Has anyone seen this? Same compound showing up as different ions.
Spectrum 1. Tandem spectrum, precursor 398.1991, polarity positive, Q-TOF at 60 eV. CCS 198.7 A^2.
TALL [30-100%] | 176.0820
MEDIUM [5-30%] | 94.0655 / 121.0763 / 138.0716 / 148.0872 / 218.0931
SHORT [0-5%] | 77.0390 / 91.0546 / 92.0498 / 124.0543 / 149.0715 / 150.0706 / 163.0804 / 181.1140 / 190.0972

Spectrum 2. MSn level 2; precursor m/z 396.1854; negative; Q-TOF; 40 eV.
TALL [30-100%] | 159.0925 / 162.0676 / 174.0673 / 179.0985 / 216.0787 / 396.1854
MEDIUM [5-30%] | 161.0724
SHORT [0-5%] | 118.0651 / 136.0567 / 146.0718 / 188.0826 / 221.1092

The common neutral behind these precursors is 397.1918 from 398.1991 as [M+H]+; 397.1927 from 396.1854 as [M-H]-.
formula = C21H24FN5O2
fragments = from the [M+H]+ precursor, 176.0820 C9H10N3O+, 148.0872 C8H10N3+, 138.0716 C8H9FN+, 121.0763 C7H9N2+, 94.0655 C6H8N+
smiles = Cc1nc2cc(O)nn2c(C)c1CCC(=O)N1CCN(c2ccccc2F)CC1
